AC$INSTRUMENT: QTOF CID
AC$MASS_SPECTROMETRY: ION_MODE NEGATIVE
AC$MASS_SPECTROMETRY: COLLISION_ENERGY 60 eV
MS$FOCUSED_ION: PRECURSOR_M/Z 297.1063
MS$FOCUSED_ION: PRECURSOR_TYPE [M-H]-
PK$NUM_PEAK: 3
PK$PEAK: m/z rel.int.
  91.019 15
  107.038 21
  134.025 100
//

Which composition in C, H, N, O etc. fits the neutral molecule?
C14H16F2N2O3
Candidate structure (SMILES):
C1CCC(=O)N1CC(=O)Nc1cccc(OCC(F)F)c1
Putative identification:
N-[3-(2,2-difluoroethoxy)phenyl]-2-(2-oxopyrrolidin-1-yl)acetamide
